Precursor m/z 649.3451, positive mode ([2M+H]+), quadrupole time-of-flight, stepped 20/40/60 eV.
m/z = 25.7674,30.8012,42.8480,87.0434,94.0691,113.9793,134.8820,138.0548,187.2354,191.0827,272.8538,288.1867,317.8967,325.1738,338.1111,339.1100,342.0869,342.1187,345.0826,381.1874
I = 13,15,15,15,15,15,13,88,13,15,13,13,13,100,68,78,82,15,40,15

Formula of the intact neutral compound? C17H20N6O
